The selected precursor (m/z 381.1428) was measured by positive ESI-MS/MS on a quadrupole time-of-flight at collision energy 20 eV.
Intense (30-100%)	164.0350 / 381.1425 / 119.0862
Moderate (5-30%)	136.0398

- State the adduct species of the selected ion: [M+H]+
- So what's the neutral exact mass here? 380.1348
- Which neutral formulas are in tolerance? C16H20F4N2O4 (-1.0 ppm), C19H19F3N2O3 (+2.0 ppm), C16H26ClFN2O3S (+4.9 ppm), C13H24ClF3N2O5 (+7.7 ppm), C11H21ClN8O5 (+8.4 ppm); 127 CHNOPSFCl formulas within 10 ppm
- What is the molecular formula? C19H19F3N2O3
- Fragmentation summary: 164.0350 C8H6NO3+; 136.0398 C7H6NO2+
- SMILES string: Cc1ccc(CCN(CC(F)(F)F)C(=O)c2ccc3c(n2)OCCO3)cc1
